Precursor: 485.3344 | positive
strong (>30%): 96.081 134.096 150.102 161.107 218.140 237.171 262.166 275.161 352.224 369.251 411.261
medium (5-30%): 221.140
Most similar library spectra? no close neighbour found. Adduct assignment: [M+H]+. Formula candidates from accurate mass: C25H40N8O2 (-0.6 ppm), C22H49N2O7P (-1.3 ppm), C23H49ClN2O6 (-1.6 ppm); 40 CHNOPSFCl formulas within 5 ppm. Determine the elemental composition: C25H40N8O2. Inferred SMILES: CC(=O)NC1CC(NC(C)(C)C)CCC1N1CCC(Nc2ncnc3cc(C(C)(C)C)nn23)C1=O. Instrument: Orbitrap ID-X. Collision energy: NCE 60.
